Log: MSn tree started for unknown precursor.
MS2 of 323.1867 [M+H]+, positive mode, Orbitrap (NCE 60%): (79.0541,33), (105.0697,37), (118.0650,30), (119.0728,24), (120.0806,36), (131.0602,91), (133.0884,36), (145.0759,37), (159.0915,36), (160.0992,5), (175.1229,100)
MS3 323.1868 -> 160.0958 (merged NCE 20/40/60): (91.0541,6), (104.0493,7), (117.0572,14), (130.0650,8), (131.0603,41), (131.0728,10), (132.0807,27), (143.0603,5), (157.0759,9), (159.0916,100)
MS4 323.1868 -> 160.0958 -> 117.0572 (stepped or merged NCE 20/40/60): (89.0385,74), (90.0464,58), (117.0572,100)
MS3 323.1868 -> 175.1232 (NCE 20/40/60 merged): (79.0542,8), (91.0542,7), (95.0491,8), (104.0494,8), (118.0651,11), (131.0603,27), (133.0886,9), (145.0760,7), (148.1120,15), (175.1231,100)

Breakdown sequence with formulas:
C19H23N4O+ -(C8H8N2O)-> C11H15N2+
FORMULA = C19H22N4O
SMILES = c1cc(N(CC)CC)ccc1C=Nn1c(C)cc(C)c(C#N)c1=O
